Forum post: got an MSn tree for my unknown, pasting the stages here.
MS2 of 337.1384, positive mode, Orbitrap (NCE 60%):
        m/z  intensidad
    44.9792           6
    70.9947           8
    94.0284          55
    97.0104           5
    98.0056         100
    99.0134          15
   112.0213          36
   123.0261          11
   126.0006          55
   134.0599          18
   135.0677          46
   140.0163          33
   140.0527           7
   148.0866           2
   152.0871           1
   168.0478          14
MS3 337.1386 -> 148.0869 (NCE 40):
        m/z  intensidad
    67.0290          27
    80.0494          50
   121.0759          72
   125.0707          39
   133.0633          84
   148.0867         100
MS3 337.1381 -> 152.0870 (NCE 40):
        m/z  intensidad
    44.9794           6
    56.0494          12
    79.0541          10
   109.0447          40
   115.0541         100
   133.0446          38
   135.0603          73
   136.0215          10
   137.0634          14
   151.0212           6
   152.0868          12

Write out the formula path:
C17H22FN2O2S+ -(C8H11NO2S)-> C9H11FN+
{"adduct": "[M+H]+", "formula": "C17H21FN2O2S", "smiles": "c1cc(C(C)(O)CNCc2cnc(C3CCCO3)s2)ccc1F"}
